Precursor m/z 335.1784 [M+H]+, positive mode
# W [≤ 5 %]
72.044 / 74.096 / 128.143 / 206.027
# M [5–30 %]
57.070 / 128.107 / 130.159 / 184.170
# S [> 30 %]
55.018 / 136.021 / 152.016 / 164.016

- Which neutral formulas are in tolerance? C18H26N2O2S (-1.1 ppm), C11H26N8S2 (-3.2 ppm), C10H25ClF2N6O2 (+4.7 ppm); 18 CHNOPSFCl formulas within 5 ppm
- Provide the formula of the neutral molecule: C18H26N2O2S
- Deduced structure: CCCCN(CCCC)C(=O)CCn1c(=O)sc2ccccc21
- MS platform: Orbitrap ID-X
- Which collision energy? NCE 60%
